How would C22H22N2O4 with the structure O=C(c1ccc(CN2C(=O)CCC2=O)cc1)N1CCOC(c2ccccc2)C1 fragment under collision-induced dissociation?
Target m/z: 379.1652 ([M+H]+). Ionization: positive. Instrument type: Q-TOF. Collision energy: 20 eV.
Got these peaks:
"m/z","rel_int [%]","ion"
"379.166","100","C22H23N2O4+"
"361.156","5","C22H21N2O3+"
"292.134","8","C19H18NO2+"
"280.134","2","C18H18NO2+"
"260.092","16","C14H14NO4+"
"216.067","84","C12H10NO3+"
"193.102","16",""
"190.087","3","C11H12NO2+"
"146.097","4","C10H12N+"
Ion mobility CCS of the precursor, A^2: 201.4
